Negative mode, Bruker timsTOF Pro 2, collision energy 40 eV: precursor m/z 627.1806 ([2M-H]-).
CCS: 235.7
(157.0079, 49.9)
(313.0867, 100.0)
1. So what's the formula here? C13H18N2O5S
2. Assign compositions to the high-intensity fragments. 313.0867 C13H17N2O5S-, 157.0079 C5H5N2O2S-
3. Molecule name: 2-(oxan-4-yl)-3-(pyridine-3-sulfonamido)propanoic acid
4. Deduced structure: O=C(O)C(CNS(=O)(=O)c1cccnc1)C1CCOCC1
